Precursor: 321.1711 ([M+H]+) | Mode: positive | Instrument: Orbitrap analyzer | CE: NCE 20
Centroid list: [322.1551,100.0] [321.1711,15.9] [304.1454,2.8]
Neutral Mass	320.1637
Precursor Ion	C19H21N4O+
Formula	C19H20N4O
Rdbe	12
Class	Phenylpiperidines
Groups	amide, secondary amine, benzene ring, piperidine, pyrazole
Name	Niraparib
Smiles	NC(=O)c1cccc2cn(-c3ccc(C4CCCNC4)cc3)nc12
